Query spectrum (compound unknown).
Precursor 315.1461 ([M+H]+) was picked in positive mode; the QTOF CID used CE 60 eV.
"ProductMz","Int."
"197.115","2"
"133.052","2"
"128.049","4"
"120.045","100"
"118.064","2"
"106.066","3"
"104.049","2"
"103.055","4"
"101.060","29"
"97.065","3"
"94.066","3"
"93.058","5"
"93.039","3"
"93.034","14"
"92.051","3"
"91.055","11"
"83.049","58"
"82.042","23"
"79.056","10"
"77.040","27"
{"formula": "C16H18N4O3", "groups": "alcohol, nitrile, benzene ring", "smiles": "c1c(C#N)cccc1OCc1cn(CC2(O)CCCOC2)nn1"}
